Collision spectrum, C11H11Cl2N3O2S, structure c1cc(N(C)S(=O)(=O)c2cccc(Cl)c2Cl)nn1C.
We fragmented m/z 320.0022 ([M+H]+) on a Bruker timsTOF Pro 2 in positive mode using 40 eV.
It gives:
peak_mz	111.0792	110.0718	96.0567	95.0609	93.0455	83.0611	82.0531	81.0455
Abundance	38	100	9	7	3	17	9	8
